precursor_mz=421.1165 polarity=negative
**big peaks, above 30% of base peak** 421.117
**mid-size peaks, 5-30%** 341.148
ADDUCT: [M+Cl]-
FORMULA: C20H22N2O6
PRECURSOR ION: C20H22ClN2O6-
SMILES: COc1cc(N2CC(CNC(=O)c3ccccc3)OC2=O)cc(OC)c1OC
INSTRUMENT: Orbitrap ID-X
COLLISION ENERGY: stepped or merged NCE 15/20/60
